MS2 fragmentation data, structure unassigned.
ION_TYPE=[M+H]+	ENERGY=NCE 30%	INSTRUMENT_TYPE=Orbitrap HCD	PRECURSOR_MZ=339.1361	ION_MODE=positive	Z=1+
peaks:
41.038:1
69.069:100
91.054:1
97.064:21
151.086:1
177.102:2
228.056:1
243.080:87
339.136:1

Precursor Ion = C16H23N2O4S+
Fragments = 243.080 C10H15N2O3S+; 97.064 C6H9O+; 69.069 C5H9+
Formula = C16H22N2O4S
Groups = amide, methoxy, aniline nitrogen, sulfonamide, benzene ring
Smiles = COc1ccc(N2CCCS2(=O)=O)cc1NC(=O)C1CCCC1
